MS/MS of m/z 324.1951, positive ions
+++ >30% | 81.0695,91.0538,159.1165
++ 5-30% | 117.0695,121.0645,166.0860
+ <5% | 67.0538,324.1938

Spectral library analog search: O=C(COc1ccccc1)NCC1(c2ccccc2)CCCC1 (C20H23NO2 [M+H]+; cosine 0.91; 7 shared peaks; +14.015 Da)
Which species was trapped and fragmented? [M+H]+
Exact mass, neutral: 323.1885
State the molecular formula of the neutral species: C21H25NO2
Ion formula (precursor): C21H26NO2+
MS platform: Orbitrap ID-X
Collision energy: NCE 30
